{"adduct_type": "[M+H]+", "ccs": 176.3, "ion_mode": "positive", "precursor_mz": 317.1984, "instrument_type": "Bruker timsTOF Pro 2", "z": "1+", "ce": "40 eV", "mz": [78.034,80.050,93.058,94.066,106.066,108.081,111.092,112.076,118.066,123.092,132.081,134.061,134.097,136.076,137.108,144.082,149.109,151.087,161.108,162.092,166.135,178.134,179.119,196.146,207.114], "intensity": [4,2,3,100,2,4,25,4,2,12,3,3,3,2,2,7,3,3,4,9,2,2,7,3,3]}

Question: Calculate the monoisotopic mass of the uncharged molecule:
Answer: 316.1899
Question: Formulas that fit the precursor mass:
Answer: C17H24N4O2 (+3.8 ppm), C14H28ClF3N2 (+5.7 ppm), C10H21FN10O (+8.7 ppm), C22H24N2 (-8.9 ppm); 19 CHNOPSFCl formulas within 10 ppm
Question: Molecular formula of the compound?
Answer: C17H24N4O2
Question: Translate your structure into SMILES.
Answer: Cc1nn(C)c(C)c1C1OCCC1NC(=O)C(C)n1cccc1
